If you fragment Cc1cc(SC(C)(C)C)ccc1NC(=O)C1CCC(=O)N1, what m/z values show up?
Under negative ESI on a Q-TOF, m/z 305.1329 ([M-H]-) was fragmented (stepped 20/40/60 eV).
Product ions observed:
m/e  RelativeIntensity
136.0229  14
164.0181  100
248.0632  70
305.1330  54
